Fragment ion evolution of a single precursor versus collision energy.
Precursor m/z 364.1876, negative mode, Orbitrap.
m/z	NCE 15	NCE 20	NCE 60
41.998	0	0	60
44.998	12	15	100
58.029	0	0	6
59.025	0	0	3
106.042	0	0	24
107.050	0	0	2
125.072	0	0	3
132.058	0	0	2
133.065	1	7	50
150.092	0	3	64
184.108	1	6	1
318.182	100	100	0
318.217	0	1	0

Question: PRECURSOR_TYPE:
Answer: [M+HCOO]-
Question: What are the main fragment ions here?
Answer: 318.182 C17H24N3O3-, 150.092 C9H12NO-, 133.065 C9H9O-, 41.998 CNO-
Question: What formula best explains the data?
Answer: C17H25N3O3
Question: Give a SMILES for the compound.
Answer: CC(=O)N1CCC(NC(=O)NC(C)Cc2ccc(O)cc2)CC1
